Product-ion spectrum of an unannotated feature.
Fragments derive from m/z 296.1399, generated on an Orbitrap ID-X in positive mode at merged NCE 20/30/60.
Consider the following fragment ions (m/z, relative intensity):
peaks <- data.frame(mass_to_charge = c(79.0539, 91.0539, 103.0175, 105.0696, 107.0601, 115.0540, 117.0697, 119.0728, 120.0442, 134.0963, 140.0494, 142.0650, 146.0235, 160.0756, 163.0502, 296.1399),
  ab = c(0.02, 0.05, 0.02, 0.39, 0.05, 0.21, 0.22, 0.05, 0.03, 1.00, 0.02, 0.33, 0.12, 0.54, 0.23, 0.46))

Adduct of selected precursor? [M+H]+
Give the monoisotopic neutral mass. 295.1321
Which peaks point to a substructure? 91.0539 = benzyl/tropylium
Candidate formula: C17H17N3O2
Functional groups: amide; urea; benzene ring
Inferred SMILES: NC(=O)c1ccc(NC(=O)N2CCc3ccccc3C2)cc1
